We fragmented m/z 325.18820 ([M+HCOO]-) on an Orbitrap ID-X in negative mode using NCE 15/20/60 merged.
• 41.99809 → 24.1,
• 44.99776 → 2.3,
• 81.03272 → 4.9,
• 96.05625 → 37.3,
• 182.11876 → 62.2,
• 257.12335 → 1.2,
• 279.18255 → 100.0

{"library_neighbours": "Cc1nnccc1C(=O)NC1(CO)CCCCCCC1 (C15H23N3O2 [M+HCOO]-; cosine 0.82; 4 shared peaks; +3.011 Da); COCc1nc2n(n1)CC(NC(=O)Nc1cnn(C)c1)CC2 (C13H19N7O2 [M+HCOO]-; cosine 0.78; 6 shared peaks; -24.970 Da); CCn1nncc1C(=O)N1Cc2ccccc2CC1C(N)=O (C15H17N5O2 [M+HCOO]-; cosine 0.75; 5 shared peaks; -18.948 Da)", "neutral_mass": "280.1899", "formula": "C14H24N4O2", "neutral_losses": "CH2O2 (formic acid from the adduct) to 279.18255", "groups": "alcohol, urea, pyrazole", "smiles": "Cn1nccc1NC(=O)NC(C)(CO)C1CCCCC1", "name": "1-(2-cyclohexyl-1-hydroxypropan-2-yl)-3-(1-methyl-1H-pyrazol-5-yl)urea"}
